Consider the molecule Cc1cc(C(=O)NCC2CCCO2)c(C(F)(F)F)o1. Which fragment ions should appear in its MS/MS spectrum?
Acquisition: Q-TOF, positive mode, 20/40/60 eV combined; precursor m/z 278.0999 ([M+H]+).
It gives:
75.004(0.07), 85.065(0.26), 99.025(0.07), 101.020(0.37), 121.027(0.18), 127.020(0.08), 134.024(0.12), 149.022(0.22), 174.037(0.18), 177.017(1.00), 194.043(0.11), 278.100(0.41)
CCS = 155.3
